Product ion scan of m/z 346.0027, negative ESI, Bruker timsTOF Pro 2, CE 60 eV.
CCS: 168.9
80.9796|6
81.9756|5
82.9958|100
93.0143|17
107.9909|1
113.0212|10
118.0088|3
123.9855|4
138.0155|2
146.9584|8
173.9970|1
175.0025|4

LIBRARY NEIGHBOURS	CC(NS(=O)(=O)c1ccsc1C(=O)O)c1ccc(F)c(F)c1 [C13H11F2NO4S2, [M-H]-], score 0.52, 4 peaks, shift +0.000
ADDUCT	[M-H]-
CANDIDATE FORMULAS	C9H8F3NO10 (-0.2 ppm), C13H11F2NO4S2 (+0.6 ppm), C16H8ClF2N3S (+1.2 ppm), C8H12ClFN3O7P (+4.1 ppm), C12H6F4N3O3P (+4.9 ppm); 109 CHNOPSFCl formulas within 10 ppm
FORMULA	C13H11F2NO4S2
NAME	methyl 2-(2,5-difluorophenyl)-2-(thiophene-2-sulfonamido)acetate
SMILES	c1(F)ccc(F)cc1C(NS(=O)(=O)c1cccs1)C(=O)OC
